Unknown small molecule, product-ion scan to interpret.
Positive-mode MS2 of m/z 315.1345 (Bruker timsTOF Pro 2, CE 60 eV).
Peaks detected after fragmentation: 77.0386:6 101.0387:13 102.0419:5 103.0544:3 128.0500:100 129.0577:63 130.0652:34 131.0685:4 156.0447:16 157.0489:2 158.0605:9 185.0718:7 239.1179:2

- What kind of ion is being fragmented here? [M+H]+
- Molecular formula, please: C17H18N2O4
- Can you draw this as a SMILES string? COCC1(C(=O)O)CCN(C(=O)c2ccc3cccnc3c2)C1
